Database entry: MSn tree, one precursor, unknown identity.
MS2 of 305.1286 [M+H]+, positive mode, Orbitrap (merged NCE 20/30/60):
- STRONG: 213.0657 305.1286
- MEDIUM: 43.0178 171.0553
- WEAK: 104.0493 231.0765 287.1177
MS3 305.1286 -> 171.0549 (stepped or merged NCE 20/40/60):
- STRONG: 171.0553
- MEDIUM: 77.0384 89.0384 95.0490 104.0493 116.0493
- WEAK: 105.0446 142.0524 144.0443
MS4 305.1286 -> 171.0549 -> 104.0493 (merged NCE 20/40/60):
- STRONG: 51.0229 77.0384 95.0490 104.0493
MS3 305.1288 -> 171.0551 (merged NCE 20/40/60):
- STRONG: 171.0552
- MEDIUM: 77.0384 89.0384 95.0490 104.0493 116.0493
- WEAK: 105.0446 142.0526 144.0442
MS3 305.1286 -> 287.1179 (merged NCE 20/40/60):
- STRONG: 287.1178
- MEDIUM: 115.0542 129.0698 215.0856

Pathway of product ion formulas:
C19H17N2O2+ -(C9H10O)-> C10H7N2O+
C19H17N2O2+ -(C9H10O)-> C10H7N2O+
C19H17N2O2+ -(H2O)-> C19H15N2O+
Suggest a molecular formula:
C19H16N2O2
Structure, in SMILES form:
c1cccc(-n2cc(C(=O)c3ccc(C)cc3)c(C(C)=O)n2)c1
